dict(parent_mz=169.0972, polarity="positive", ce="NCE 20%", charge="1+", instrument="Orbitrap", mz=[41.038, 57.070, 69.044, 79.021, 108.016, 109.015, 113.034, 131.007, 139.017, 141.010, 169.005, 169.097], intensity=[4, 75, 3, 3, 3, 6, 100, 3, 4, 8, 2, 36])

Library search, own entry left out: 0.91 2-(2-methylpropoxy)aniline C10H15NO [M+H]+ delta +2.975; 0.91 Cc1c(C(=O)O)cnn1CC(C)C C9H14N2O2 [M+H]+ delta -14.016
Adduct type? [M+H]+
Formula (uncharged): C8H12N2O2
